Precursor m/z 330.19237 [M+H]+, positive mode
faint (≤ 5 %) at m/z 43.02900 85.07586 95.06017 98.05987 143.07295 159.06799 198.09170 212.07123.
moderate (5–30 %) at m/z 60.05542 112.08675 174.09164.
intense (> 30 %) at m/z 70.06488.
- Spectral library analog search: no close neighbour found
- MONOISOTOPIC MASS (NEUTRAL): 329.1852
- Candidate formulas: C17H23N5O2 (-0.2 ppm), C17H31NOS2 (+1.2 ppm), C14H27ClF3N3 (+1.6 ppm), C14H24FN5O3 (-3.7 ppm), C16H27NO6 (+3.8 ppm); 13 CHNOPSFCl formulas within 5 ppm
- Formula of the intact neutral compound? C17H23N5O2
- Main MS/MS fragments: 174.09164 C11H12NO+, 112.08675 C5H10N3+, 70.06488 C4H8N+, 60.05542 CH6N3+
- Identified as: H-Arg-4MbetaNA
- Propose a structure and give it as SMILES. COc1cc(NC(=O)C(N)CCCN=C(N)N)cc2ccccc12
- MS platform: Orbitrap ID-X
- Energy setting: NCE 60
